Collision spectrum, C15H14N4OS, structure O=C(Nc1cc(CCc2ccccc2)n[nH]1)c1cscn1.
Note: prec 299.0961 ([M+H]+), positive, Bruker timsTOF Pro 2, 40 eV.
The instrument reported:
BEGIN PEAKS
(83.990, 9)
(91.054, 3)
(111.985, 100)
(190.031, 36)
(281.086, 40)
END PEAKS
